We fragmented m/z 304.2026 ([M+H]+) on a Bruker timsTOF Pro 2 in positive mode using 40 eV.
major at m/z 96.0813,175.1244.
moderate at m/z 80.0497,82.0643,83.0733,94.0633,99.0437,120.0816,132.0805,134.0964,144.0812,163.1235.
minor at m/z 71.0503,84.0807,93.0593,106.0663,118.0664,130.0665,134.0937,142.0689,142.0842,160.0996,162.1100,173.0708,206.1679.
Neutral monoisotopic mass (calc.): 303.1947
Precursor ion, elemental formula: C17H26N3O2+
Major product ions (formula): 175.1244 C11H15N2+; 132.0805 C9H10N+; 96.0813 C6H10N+
The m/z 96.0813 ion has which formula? C6H10N+
Which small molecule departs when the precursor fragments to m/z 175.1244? C6H11NO2
What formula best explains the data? C17H25N3O2
Calculate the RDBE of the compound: 7
What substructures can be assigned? amide, tertiary amine, pyridine, pyrrolidine
Compound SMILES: CN(CC1CCN(C)C1c1cccnc1)C(=O)C1CCOC1
